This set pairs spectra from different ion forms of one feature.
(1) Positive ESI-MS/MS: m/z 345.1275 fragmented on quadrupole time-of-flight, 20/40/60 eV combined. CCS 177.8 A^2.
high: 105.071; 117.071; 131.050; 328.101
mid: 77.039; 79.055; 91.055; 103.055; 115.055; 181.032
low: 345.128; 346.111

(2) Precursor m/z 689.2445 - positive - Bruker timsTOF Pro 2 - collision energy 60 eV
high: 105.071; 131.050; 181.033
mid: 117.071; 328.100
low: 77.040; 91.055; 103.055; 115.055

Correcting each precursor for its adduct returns 344.1202 from 345.1275 as [M+H]+; 344.1186 from 689.2445 as [2M+H]+.
{"formula": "C18H20N2O3S", "fragments": "from the [M+H]+ precursor, 328.101 C18H18NO3S+; 131.050 C9H7O+; 117.071 C9H9+; 115.055 C9H7+; 105.071 C8H9+", "smiles": "NCc1ccc(CC(=O)NC2CS(=O)(=O)Cc3ccccc32)cc1"}
